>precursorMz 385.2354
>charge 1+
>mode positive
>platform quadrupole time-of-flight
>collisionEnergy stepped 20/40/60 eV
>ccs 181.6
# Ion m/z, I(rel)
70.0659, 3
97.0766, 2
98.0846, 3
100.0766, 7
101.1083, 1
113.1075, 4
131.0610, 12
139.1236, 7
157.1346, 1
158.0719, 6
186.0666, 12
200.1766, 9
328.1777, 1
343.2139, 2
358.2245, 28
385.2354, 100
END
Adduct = [M+H]+
Neutral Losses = CHN (hydrogen cyanide) to 358.2245
Formula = C20H28N6O2
Smiles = CN1CCN(CC2CN(C(=O)Cc3ccc(-n4cnnc4)cc3)CCO2)CC1
Name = 1-{2-[(4-methylpiperazin-1-yl)methyl]morpholin-4-yl}-2-[4-(4H-1,2,4-triazol-4-yl)phenyl]ethan-1-one
